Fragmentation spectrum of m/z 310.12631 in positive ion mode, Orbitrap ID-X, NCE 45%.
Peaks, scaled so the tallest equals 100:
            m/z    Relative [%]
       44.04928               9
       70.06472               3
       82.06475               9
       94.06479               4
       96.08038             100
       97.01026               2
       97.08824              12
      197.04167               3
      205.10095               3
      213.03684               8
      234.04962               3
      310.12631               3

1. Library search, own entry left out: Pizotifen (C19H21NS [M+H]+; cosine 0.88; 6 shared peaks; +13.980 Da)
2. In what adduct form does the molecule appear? [M+H]+
3. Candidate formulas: C19H19NOS (+1.0 ppm), C14H14F3N5 (-3.5 ppm), C9H20FN7S2 (-5.0 ppm); 16 CHNOPSFCl formulas within 5 ppm
4. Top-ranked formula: C19H19NOS
5. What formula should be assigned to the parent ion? C19H20NOS+
6. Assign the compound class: Organoheterocyclic compounds / Cycloheptathiophenes
7. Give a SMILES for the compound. CN1CCC(=C2c3ccccc3CC(=O)c3sccc32)CC1
8. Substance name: ketotifen
